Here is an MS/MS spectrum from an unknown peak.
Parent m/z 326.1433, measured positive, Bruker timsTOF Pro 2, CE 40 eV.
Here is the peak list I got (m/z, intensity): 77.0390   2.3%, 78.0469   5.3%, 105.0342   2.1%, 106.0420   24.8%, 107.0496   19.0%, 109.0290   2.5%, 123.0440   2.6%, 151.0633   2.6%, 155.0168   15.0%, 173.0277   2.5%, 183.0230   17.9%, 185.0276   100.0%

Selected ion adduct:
[M+H]+
Anyone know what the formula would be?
C16H23NO4S
In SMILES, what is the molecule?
CS(=O)(=O)c1ccc(OCC(=O)NC2CCCCCC2)cc1
